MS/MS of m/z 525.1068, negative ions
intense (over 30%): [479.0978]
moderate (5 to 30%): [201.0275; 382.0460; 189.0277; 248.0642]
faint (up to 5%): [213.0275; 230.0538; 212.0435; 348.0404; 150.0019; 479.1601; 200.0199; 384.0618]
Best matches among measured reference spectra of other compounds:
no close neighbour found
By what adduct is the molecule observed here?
[M+HCOO]-
Formula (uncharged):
C21H19F3N4O4S
Structural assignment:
c1cccc(C(=O)NCCNc2ccc(C(F)(F)F)cc2[N+](=O)[O-])c1SCc1cc(C)no1
Which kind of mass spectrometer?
Orbitrap ID-X
CE:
15% (normalized)
